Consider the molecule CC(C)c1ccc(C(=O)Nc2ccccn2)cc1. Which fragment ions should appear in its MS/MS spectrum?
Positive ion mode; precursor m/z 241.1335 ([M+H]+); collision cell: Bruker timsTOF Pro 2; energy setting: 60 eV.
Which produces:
strong (>30%): 91.055 [C7H7+]
medium (5-30%): 104.062 [C8H8+] 77.039 [C6H5+] 103.055 [C8H7+] 78.046 [C6H6+] 115.055 [C9H7+] 117.070 [C9H9+] 65.039 79.054 [C6H7+]
weak (<5%): 78.034 [C5H4N+] 147.081 [C10H11O+] 119.085 [C9H11+]
CCS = 159.2
